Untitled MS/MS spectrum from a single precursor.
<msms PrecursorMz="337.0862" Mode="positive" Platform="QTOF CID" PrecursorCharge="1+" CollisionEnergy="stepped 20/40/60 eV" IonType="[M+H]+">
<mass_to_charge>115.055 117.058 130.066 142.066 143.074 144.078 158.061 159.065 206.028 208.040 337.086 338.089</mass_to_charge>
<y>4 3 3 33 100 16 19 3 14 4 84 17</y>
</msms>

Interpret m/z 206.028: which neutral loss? C5H9NO3. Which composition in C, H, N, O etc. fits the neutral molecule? C15H16N2O5S. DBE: 9. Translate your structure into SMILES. Cc1ccc2ncccc2c1S(=O)(=O)N1CCOCC1C(=O)O. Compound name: 4-[(6-methylquinolin-5-yl)sulfonyl]morpholine-3-carboxylic acid.
